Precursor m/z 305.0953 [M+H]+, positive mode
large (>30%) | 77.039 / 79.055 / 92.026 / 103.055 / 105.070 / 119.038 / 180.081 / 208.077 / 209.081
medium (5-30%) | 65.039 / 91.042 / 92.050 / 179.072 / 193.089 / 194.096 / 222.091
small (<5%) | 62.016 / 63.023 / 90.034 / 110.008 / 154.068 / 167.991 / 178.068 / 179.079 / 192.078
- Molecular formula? C15H16N2O3S
- Top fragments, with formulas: 105.070 C8H9+, 103.055 C8H7+, 92.050 C6H6N+, 91.042 C6H5N+, 90.034 C6H4N+, 79.055 C6H7+, 77.039 C6H5+
- Structurally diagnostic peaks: 77.039 = phenyl
- Enter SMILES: Cc1ccc(C)c(S(=O)(=O)Nc2ccccc2C(N)=O)c1
- Name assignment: 2-(2,5-dimethylbenzenesulfonamido)benzamide
- Instrument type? Bruker timsTOF Pro 2
- CE: 60 eV
- CCS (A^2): 164.1
